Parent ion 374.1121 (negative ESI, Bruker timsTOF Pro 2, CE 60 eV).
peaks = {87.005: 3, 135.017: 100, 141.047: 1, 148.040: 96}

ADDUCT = [M-H]-
FORMULA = C19H16F3N3O2
FRAGMENTS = 148.040 C8H6NO2-, 135.017 C4H2F3N2-
GROUPS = amide, methoxy, benzene ring, pyrazole, trifluoromethyl
SMILES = COc1ccc(C)cc1NC(=O)c1cccc(-n2ccc(C(F)(F)F)n2)c1
NAME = N-(2-methoxy-5-methylphenyl)-3-[3-(trifluoromethyl)-1H-pyrazol-1-yl]benzamide
